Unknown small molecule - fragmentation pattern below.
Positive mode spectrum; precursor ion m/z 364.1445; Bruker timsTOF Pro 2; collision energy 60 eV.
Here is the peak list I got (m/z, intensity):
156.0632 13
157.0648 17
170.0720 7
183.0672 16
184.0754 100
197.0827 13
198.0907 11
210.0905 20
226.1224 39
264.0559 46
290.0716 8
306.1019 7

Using [M+H]+, the arithmetic 364.1445 - 1.0073 gives 363.1372 Da for M.
Elemental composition C16H21N5O3S (+2.0 ppm, RDBE 9), picked from 85 formulas within 10 ppm.
So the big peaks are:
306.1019 C13H16N5O2S+, loss of C3H6O
290.0716 C12H12N5O2S+, loss of C4H10O
264.0559 C10H10N5O2S+, loss of C6H12O
Possible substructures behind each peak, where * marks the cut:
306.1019 *n1c(-c2cnn(CCC)c2)nc2cc(S(N)(=O)=O)ccc21
264.0559 *n1cc(-c2nc3cc(S(N)(=O)=O)ccc3n2*)cn1
Identified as CCCn1cc(-c2nc3cc(S(N)(=O)=O)ccc3n2CCOC)cn1 (molecular formula C16H21N5O3S).
